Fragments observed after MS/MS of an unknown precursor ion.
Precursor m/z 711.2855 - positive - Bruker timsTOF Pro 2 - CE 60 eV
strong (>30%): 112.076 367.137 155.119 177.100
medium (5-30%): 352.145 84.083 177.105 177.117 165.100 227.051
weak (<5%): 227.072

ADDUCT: [2M+Na]+
FORMULA: C17H20N4O4
SMILES: CN(CCN1CCCC1=O)Cc1nc(-c2ccc3c(c2)OCO3)no1
NAME: 1-[2-({[3-(1,3-dioxaindan-5-yl)-1,2,4-oxadiazol-5-yl]methyl}(methyl)amino)ethyl]pyrrolidin-2-one
